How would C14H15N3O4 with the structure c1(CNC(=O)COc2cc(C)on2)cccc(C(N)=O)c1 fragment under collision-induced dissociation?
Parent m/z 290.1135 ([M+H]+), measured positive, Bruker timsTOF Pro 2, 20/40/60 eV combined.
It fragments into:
**S over 30%** 273.087 [C14H13N2O4+]
**M 5 to 30%** 174.055 [C10H8NO2+], 146.061 [C9H8NO+], 134.061 [C8H8NO+], 118.042, 106.066 [C7H8N+], 104.051 [C7H6N+], 91.055 [C7H7+], 90.047 [C7H6+], 77.039 [C6H5+]
**W up to 5%** 145.029 [C9H5O2+], 144.045 [C9H6NO+], 131.050 [C9H7O+], 118.065 [C8H8N+], 117.058 [C8H7N+], 116.050 [C8H6N+], 107.050 [C7H7O+], 105.058 [C7H7N+], 103.055 [C8H7+], 89.039 [C7H5+]
Collision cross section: 157.7
